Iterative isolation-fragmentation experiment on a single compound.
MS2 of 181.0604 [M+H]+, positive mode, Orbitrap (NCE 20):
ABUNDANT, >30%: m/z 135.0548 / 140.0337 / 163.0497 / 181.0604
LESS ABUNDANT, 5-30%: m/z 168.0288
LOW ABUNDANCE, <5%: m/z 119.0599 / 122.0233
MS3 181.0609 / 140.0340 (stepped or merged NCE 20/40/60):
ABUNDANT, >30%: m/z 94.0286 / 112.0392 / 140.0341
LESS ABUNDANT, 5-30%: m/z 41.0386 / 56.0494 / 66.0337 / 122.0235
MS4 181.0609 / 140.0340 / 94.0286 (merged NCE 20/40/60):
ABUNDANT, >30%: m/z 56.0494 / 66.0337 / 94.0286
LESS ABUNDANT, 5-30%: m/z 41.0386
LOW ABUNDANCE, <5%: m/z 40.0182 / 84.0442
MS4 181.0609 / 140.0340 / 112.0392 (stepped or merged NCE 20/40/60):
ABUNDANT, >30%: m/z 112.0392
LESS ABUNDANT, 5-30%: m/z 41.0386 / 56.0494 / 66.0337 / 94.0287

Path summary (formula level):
C8H9N2O3+, minus C2H3N gives C6H6NO3+, minus CH2O2 gives C5H4NO+
C8H9N2O3+, minus C2H3N gives C6H6NO3+, minus CO gives C5H6NO2+
Question: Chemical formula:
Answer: C8H8N2O3
Question: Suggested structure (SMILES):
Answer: c1cc(C(=O)O)nc(C(=O)NC)c1
